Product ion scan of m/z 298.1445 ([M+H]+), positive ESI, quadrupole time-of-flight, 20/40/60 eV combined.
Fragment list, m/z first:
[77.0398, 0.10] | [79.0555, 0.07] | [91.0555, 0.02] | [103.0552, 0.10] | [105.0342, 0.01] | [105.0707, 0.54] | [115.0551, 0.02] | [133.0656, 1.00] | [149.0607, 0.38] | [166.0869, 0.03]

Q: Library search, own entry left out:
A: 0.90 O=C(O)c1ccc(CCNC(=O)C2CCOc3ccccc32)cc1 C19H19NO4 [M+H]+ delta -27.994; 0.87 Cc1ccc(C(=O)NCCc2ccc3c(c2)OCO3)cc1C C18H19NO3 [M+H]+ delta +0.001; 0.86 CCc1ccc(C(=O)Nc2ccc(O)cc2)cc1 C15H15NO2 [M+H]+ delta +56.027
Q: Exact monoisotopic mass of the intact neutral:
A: 297.1365
Q: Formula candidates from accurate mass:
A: C11H25ClN3O2P (-0.2 ppm), C18H19NO3 (+2.5 ppm), C8H17F2N7O3 (+3.8 ppm), C10H24ClN5OS (-6.0 ppm), C13H19F4NO2 (+6.8 ppm); 26 CHNOPSFCl formulas within 10 ppm
Q: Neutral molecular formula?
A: C18H19NO3
Q: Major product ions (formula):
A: 149.0607 C9H9O2+, 133.0656 C9H9O+, 105.0707 C8H9+, 103.0552 C8H7+, 77.0398 C6H5+
Q: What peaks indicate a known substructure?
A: 91.0555 = benzyl/tropylium, 77.0398 = phenyl
Q: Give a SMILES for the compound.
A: c1ccc2c(c1)OCCC2NCc1cccc2c1OCCO2
